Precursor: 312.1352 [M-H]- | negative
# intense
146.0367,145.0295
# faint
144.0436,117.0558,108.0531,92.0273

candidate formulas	C17H19N3O3 (-0.5 ppm), C9H21ClFN7O2 (-1.4 ppm), C10H25ClN5O2P (-3.1 ppm), C12H28ClN3S2 (+3.7 ppm), C15H16FN7 (-8.4 ppm); 35 CHNOPSFCl formulas within 10 ppm
formula	C17H19N3O3
groups	amide; benzene ring; pyrazole
smiles	[nH]1cc(C(C)NC(=O)C2=Cc3cc(OCC)ccc3OC2)cn1
instrument	Bruker timsTOF Pro 2
collision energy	60 eV
ccs	184.0
